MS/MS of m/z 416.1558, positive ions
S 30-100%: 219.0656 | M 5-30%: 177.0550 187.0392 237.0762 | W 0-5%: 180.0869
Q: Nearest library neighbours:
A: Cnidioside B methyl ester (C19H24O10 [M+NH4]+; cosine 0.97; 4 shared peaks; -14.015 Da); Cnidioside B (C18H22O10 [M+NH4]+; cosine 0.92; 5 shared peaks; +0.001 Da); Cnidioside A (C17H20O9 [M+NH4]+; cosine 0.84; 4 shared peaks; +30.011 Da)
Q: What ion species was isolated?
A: [M+NH4]+
Q: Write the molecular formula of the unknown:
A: C18H22O10
Q: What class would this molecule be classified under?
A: Carbohydrates and carbohydrate conjugates
Q: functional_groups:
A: carboxylic acid, alcohol, methoxy, glycoside, benzene ring, furan
Q: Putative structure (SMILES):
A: COc1cc2occc2c(OC2OC(CO)C(O)C(O)C2O)c1CCC(=O)O
Q: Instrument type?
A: Orbitrap ID-X
Q: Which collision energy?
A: NCE 20
